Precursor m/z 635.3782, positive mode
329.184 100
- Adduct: [2M+Na]+
- If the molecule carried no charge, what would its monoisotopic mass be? 306.1943
- MolecularFormula: C17H26N2O3
- Rings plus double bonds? 6
- Which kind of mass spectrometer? Bruker timsTOF Pro 2
- CE: 60 eV
- Collision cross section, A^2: 256.0
